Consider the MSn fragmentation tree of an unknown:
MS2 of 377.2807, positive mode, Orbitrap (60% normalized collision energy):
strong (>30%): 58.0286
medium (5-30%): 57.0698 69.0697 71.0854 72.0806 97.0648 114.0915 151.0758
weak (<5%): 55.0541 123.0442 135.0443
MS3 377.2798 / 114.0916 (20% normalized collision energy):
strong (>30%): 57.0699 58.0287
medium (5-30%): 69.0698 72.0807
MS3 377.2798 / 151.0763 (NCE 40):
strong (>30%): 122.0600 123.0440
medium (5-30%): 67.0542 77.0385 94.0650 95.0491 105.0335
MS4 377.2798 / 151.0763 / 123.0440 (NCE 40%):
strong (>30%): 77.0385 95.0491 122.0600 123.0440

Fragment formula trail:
C22H37N2O3+, minus C16H25NO2 gives C6H12NO+
C22H37N2O3+, minus C13H26N2O gives C9H11O2+, minus C2H4 gives C7H7O2+
Q: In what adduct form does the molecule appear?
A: [M+H]+
Q: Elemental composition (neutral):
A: C22H36N2O3
Q: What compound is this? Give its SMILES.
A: CCOc1cc(CNC2CCC(C)CC2)ccc1OCC(=O)NC(C)(C)C
